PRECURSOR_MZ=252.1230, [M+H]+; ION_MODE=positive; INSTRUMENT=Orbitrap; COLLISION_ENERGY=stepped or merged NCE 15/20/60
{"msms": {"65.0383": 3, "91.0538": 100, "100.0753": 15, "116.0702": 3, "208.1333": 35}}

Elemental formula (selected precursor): C13H18NO4+
What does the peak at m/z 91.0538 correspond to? C7H7+
What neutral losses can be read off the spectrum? CO2 (carbon dioxide) to 208.1333
Provide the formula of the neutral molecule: C13H17NO4
Top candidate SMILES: O=C(OCc1ccccc1)N1CC(O)CC1CO
